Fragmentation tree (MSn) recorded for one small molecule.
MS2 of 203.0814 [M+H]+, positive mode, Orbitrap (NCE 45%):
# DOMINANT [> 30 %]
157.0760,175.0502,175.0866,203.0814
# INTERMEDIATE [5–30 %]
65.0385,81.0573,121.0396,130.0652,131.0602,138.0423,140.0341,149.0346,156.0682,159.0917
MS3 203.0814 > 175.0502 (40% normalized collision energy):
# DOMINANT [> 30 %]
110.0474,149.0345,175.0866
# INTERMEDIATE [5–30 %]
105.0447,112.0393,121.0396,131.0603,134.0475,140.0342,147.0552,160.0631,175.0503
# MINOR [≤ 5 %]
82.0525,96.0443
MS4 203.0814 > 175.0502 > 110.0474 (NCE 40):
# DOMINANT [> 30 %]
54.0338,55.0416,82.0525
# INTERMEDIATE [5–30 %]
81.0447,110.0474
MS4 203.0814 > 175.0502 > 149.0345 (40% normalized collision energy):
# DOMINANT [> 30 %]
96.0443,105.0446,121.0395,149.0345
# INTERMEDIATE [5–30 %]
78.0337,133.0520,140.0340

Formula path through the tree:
C11H11N2O2+ -(C2H4)-> C9H7N2O2+ -(C2H2)-> C7H5N2O2+
Q: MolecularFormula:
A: C11H10N2O2
Q: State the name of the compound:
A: 2-cyclopropylimidazo[1,2-a]pyridine-6-carboxylic acid
Q: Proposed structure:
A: c1(C2CC2)cn2cc(C(=O)O)ccc2n1
